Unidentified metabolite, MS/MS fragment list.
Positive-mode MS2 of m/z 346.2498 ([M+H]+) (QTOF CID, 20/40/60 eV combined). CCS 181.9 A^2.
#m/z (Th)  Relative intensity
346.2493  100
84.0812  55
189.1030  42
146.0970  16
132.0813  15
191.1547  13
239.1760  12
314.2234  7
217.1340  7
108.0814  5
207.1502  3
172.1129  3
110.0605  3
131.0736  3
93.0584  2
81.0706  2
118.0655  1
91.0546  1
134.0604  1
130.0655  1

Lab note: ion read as [M+H]+, so M = 346.2498 - 1.0073 = 345.2425 Da.
14 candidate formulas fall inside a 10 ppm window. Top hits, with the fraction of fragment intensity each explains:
C20H31N3O2 +2.6 ppm, 99%
C15H32ClN7 +5.1 ppm, 62%
C13H28FN9O +7.1 ppm, 55%
Since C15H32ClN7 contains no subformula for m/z 314.2234, and C20H31N3O2 yields C19H28N3O+, the latter is preferred.
C20H31N3O2 (+2.6 ppm, RDBE 7) gives the best fit to the product ions.
Assigned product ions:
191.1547 C12H19N2+, loss of C8H13NO2
189.1030 C11H13N2O+, loss of C9H19NO
146.0970 C10H12N+, loss of C10H20N2O2
132.0813 C9H10N+, loss of C11H22N2O2
84.0812 C5H10N+, loss of C15H22N2O2; tetrahydropyridinium (piperidine type)
Here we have N-(2-methoxycyclohexyl)-4-[methyl(phenyl)amino]piperidine-1-carboxamide, C20H31N3O2, whose SMILES is COC1CCCCC1NC(=O)N1CCC(N(C)c2ccccc2)CC1.
